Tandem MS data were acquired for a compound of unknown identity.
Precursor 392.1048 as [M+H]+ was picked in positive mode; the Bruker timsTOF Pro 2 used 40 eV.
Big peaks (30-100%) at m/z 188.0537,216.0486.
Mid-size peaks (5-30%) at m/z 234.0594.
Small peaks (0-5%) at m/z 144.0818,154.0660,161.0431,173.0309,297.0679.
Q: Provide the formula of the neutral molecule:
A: C19H16F3N3OS
Q: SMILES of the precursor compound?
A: s1cc(C(=O)N(CC(F)(F)F)c2ccccn2)nc1-c1ccc(C)cc1C
